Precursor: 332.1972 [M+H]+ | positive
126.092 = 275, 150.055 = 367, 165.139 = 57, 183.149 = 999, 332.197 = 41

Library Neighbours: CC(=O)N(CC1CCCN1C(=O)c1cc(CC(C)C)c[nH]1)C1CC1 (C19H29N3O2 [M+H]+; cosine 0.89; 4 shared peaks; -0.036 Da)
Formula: C18H25N3O3
Fragments: 183.149 C10H19N2O+, 165.139 C10H17N2+, 150.055 C8H8NO2+, 126.092 C7H12NO+
Smiles: COc1cc(CC(=O)N2CCCC2CN(C(C)=O)C2CC2)ccn1
Instrument: Bruker timsTOF Pro 2
Collision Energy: 20 eV
Ccs: 177.0
